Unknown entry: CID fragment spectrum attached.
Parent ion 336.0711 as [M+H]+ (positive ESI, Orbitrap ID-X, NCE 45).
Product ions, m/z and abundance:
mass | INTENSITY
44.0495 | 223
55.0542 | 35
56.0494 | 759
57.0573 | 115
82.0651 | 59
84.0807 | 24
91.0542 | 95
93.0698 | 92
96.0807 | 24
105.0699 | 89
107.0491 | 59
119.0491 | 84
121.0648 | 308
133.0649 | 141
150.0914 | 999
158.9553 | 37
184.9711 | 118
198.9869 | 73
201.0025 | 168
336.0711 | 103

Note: [M+H]+ assumed; M = 336.0711 - 1.0073 = 335.0638 Da.
Allowing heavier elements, C15H18BrN3O fits at +1.5 ppm (RDBE 8).
Fragment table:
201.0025 C7H10BrN2+, loss of C8H9NO
184.9711 C6H6BrN2+, loss of C9H13NO
150.0914 C9H12NO+, loss of C6H7BrN2
133.0649 C9H9O+, loss of C6H10BrN3
121.0648 C8H9O+, loss of C7H10BrN3
56.0494 C3H6N+, loss of C12H13BrN2O
44.0495 C2H6N+, loss of C13H13BrN2O
Confirmed: Brc1cnn(CC2CN(CCOc3ccccc3)C2)c1 (C15H18BrN3O).
